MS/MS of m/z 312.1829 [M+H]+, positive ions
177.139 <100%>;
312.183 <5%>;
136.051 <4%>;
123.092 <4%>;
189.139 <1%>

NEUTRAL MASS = 311.1746
CANDIDATE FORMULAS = C17H21N5O (+3.3 ppm), C13H29NO5S (-3.3 ppm), C9H25N7O3S (+5.4 ppm), C13H27ClFN3O2 (-6.3 ppm), C14H25N5OS (-7.6 ppm); 19 CHNOPSFCl formulas within 10 ppm
FORMULA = C17H21N5O
PRECURSOR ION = C17H22N5O+
FRAGMENTS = 177.139 C11H17N2+; 136.051 C6H6N3O+; 123.092 C7H11N2+
SMILES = CC1(C)CN(C(=O)c2cccnn2)C1c1nccn1CC1CC1
INSTRUMENT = Bruker timsTOF Pro 2
COLLISION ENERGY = 20 eV
CCS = 172.4
